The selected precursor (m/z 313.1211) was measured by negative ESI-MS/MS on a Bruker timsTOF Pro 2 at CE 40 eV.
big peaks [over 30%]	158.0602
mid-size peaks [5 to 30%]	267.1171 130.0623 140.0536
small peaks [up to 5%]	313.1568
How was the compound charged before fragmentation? [M-H]-
Monoisotopic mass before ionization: 314.1267
Elemental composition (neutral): C17H18N2O4
Annotate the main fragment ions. 267.1171 C16H15N2O2-, 140.0536 C10H6N-
Groups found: carboxylic acid, amide, pyridine, piperidine, furan
Compound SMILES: c1(C)nc(-c2ccco2)ccc1C(=O)N1CCCCC1C(=O)O
Compound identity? 1-[6-(furan-2-yl)-2-methylpyridine-3-carbonyl]piperidine-2-carboxylic acid
